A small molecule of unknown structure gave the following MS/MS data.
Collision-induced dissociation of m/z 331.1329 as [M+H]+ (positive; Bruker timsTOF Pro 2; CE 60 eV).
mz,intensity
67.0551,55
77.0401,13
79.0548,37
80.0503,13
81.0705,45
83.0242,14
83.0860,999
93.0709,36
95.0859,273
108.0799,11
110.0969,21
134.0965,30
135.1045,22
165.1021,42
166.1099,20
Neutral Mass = 330.1249
Precursor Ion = C14H23N2O5S+
Fragments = 165.1021 C9H13N2O+; 83.0860 C6H11+; 81.0705 C6H9+; 67.0551 C5H7+
Formula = C14H22N2O5S
Groups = carboxylic acid
Name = 2-[(5-cyclohexyl-1,2,4-oxadiazol-3-yl)methanesulfonyl]pentanoic acid
Smiles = CCCC(C(=O)O)S(=O)(=O)Cc1noc(C2CCCCC2)n1
